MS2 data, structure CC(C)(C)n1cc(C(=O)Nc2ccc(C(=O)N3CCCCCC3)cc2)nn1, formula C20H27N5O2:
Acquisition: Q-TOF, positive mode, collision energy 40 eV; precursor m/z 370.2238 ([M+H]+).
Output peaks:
Major (30-100%): m/z 159.056 [C9H7N2O+]	187.051 [C10H7N2O2+]	215.057 [C10H7N4O2+]	229.134 [C14H17N2O+]	245.129 [C14H17N2O2+]	258.161
Moderate (5-30%): m/z 83.086 [C6H11+]	98.097 [C6H12N+]	120.045 [C7H6NO+]	126.092 [C7H12NO+]	130.029 [C8H4NO+]	131.061 [C8H7N2+]	146.024 [C8H4NO2+]	203.132 [C11H15N4+]	243.114 [C14H15N2O2+]	286.156	314.162 [C16H20N5O2+]
